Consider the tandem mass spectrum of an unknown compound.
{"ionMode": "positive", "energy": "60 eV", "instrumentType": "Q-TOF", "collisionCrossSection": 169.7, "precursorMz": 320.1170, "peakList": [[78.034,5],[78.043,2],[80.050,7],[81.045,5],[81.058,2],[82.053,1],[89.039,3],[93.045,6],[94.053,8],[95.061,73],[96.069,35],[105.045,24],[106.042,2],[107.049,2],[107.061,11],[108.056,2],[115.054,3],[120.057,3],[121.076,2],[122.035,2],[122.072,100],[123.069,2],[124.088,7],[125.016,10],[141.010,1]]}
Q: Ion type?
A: [M+H]+
Q: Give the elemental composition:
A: C16H18ClN3O2
Q: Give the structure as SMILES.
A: Cc1cc(Cl)ccc1OC(C)C(=O)N1CCc2[nH]ncc2C1
